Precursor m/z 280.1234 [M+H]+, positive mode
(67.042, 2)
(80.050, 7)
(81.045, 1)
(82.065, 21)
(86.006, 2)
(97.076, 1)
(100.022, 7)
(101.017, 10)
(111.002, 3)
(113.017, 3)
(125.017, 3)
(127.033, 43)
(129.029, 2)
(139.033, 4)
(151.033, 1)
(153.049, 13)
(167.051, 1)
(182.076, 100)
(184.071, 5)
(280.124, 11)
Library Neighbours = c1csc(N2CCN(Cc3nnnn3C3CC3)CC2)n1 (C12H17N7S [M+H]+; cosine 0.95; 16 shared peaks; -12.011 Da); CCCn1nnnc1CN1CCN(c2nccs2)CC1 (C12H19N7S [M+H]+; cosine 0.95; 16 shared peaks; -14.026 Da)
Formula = C12H17N5OS
Smiles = CCc1noc(CN2CCN(c3nccs3)CC2)n1
Instrument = Bruker timsTOF Pro 2
Collision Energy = 20/40/60 eV combined
Ccs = 167.3
